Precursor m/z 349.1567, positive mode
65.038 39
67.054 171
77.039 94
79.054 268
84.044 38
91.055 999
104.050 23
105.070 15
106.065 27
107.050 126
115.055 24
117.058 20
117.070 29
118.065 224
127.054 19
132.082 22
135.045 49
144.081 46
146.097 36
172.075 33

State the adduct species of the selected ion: [M+H]+. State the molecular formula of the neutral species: C18H21FN2O4. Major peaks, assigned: 144.081 C10H10N+, 118.065 C8H8N+, 107.050 C7H7O+, 91.055 C7H7+, 79.054 C6H7+, 77.039 C6H5+, 67.054 C5H7+, 65.038 C5H5+. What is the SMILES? O=C(O)C(c1ccccc1)N1CCC(NC(=O)C2(CF)CCC2)C1=O. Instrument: Bruker timsTOF Pro 2. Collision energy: 60 eV. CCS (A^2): 182.6.
